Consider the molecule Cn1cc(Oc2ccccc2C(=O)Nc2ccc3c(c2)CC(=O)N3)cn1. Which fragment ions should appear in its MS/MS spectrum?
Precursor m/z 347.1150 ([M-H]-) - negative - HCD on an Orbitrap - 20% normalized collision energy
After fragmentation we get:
strong (>30%): 147.056 [C8H7N2O-] 173.035 [C9H5N2O2-] 227.093 347.114 [C19H15N4O3-]
medium (5-30%): 249.066 [C15H9N2O2-]
